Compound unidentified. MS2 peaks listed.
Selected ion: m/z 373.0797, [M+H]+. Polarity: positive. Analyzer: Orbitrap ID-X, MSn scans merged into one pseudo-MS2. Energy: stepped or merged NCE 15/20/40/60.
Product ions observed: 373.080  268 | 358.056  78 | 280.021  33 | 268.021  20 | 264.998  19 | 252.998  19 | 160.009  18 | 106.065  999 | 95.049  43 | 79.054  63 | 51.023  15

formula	C17H16N4O2S2
rdbe	12
groups	aniline nitrogen, benzene ring, thiophene
smiles	Cn1c2cc([S+](C)[O-])sc2c2cnn(Cc3cccc(N)c3)c(=O)c21
